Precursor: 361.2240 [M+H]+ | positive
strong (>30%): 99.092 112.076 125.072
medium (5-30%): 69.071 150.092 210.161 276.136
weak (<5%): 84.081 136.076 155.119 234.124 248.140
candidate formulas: C19H28N4O3 (+1.6 ppm), C16H32ClF3N2O (+3.3 ppm), C13H30F2N4O5 (-4.7 ppm); 29 CHNOPSFCl formulas within 10 ppm
formula: C19H28N4O3
precursor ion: C19H29N4O3+
smiles: COc1ccc(NC(=O)CN2CCN(C(=O)N3CCCCC3)CC2)cc1
name: N-(4-methoxyphenyl)-2-[4-(piperidine-1-carbonyl)piperazin-1-yl]acetamide
instrument: Bruker timsTOF Pro 2
collision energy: 40 eV
ccs: 196.7
